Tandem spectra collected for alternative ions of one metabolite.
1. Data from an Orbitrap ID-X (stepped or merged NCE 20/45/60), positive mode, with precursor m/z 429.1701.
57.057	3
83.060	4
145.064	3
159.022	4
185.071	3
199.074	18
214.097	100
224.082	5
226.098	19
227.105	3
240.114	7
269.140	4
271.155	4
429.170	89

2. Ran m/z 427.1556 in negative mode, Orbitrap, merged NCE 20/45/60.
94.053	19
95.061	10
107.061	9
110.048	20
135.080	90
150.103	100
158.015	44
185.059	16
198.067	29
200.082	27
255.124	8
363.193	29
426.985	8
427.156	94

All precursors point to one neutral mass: 428.1628 from 429.1701 as [M+H]+, 428.1629 from 427.1556 as [M-H]-.
{"formula": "C20H24N6O3S", "fragments": "from the [M-H]- precursor, 135.080 C7H9N3-; 95.061 C5H7N2-; 94.053 C5H6N2-", "smiles": "COc1ccccc1-c1ccc(N2CC(N(C)S(=O)(=O)c3c(C)n[nH]c3C)C2)nn1"}
